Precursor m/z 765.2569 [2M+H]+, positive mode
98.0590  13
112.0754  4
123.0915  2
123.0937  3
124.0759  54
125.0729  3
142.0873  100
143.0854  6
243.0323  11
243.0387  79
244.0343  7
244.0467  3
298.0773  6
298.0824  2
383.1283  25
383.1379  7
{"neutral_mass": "382.1253", "formula": "C17H17F3N4O3", "precursor_ion": "C34H35F6N8O6+", "fragments": "124.0759 C7H10NO+, 112.0754 C6H10NO+, 98.0590 C5H8NO+", "rdbe": "10", "groups": "amide; lactam; benzene ring; imidazole; trifluoromethyl", "smiles": "O=C(c1ccc2[nH]c(=O)n(CC(F)(F)F)c2c1)N1CC(N2CCCC2=O)C1", "name": "6-[3-(2-oxopyrrolidin-1-yl)azetidine-1-carbonyl]-1-(2,2,2-trifluoroethyl)-2,3-dihydro-1H-1,3-benzodiazol-2-one", "instrument": "Bruker timsTOF Pro 2", "collision_energy": "60 eV", "ccs": "254.6"}
